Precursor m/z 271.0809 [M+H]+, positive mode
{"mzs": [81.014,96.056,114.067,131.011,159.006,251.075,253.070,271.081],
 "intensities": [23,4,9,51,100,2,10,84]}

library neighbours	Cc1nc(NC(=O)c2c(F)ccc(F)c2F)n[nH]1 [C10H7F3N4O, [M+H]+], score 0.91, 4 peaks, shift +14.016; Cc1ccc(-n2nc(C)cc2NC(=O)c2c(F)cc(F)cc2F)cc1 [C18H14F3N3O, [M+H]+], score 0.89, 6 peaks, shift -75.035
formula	C11H9F3N4O
smiles	Cc1nnc(NC(=O)c2c(F)ccc(F)c2F)n1C
instrument	Bruker timsTOF Pro 2
collision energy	stepped 20/40/60 eV
ccs	152.0
